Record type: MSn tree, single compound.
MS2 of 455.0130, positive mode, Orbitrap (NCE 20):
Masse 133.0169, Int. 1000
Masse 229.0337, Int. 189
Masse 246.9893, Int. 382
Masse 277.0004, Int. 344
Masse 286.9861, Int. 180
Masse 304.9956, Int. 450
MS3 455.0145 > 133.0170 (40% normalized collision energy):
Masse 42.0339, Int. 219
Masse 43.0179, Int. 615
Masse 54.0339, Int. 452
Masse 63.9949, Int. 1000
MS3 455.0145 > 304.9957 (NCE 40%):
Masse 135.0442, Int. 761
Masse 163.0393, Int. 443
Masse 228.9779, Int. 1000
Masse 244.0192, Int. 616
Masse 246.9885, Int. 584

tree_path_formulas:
C18H16ClN2O6S2+ -(C14H10O5S2)-> C4H6ClN2O+
adduct	[M+H]+
formula	C18H15ClN2O6S2
class	Benzodioxoles
smiles	Cc1cc2c(cc1CC(=O)c1sccc1S(=O)(=O)Nc1onc(C)c1Cl)OCO2
name	Sitaxsentan
